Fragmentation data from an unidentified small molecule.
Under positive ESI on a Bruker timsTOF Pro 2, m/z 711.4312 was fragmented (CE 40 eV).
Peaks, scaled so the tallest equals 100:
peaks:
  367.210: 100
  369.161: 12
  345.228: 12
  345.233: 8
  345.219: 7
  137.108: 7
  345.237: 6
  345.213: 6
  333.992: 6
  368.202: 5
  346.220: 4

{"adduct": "[2M+Na]+", "precursor_ion": "C38H56N8NaO4+", "formula": "C19H28N4O2", "smiles": "Cc1cccc(OCC(C)NC(=O)NC(C)c2c(C)nn(C)c2C)c1"}
